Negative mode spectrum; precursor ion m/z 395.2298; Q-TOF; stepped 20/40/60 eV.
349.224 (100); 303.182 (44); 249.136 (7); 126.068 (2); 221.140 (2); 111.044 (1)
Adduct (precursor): [M+HCOO]-
Which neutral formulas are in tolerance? C18H30N4O3 (-0.6 ppm), C18H35FO3S (+7.1 ppm), C18H30F4N2 (-8.3 ppm); 19 CHNOPSFCl formulas within 10 ppm
So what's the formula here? C18H30N4O3
Product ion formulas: 349.224 C18H29N4O3-; 303.182 C16H23N4O2-; 249.136 C12H17N4O2-
Annotated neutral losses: CH2O2 (formic acid from the adduct) to 349.224
Substructure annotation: amide
Structure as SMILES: N(C(=O)C1CC(OCC)C1)C1CCCCC1Cc1nn(C)c(=O)n1C
